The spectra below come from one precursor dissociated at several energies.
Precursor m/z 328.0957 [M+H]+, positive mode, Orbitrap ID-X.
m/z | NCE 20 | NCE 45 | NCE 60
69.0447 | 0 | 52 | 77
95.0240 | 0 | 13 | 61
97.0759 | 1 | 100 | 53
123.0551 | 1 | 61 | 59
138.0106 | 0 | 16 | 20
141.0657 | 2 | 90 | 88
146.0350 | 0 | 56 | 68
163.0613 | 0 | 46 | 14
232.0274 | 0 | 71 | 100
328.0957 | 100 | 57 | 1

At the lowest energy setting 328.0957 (C16H15ClN5O+) is the base peak; at the highest, 232.0274 (C11H7ClN3O+) is.
Q: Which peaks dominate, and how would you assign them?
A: 232.0274 C11H7ClN3O+; 95.0240 C4H3N2O+; 69.0447 C3H5N2+
Q: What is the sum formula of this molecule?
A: C16H14ClN5O
Q: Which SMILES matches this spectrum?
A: c1nc(-c2cccc(Cl)c2)ncc1NC(=O)c1ccn(CC)n1
